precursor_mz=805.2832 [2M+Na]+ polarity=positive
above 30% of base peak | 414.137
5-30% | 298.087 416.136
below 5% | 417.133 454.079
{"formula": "C21H21N5OS", "instrument": "Bruker timsTOF Pro 2", "collision_energy": "40 eV", "ccs": "276.4"}
